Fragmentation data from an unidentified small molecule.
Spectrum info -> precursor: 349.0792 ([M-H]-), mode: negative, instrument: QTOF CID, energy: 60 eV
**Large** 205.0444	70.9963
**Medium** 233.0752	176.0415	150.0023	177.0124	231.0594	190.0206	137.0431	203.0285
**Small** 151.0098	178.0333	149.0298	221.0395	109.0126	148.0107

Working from [M-H]-: M = 349.0792 + 1.0073 = 350.0865 Da.
Of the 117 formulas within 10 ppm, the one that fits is C15H18N4O2S2 (-1.8 ppm, RDBE 9).
Explained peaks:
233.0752 C12H13N2OS-, loss of C3H4N2OS
205.0444 C10H9N2OS-, loss of C5H8N2OS
177.0124 C8H5N2OS-, loss of C7H12N2OS
176.0415 C9H8N2S-, loss of C6H9N2O2S
150.0023 C7H4NOS-, loss of C8H13N3OS
The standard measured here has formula C15H18N4O2S2 and structure CCNC(=O)c1c(NC(=O)c2snnc2C)sc2c1CCCC2.
